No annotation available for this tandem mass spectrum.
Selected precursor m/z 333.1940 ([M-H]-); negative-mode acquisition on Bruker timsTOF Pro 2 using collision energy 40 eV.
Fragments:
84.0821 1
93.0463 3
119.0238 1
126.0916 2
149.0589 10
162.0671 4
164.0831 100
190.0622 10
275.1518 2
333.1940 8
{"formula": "C17H26N4O3", "smiles": "CN(C)C(=O)c1cc(NC(=O)N2CC(C)(C)OC(C)(C)C2)ccn1"}
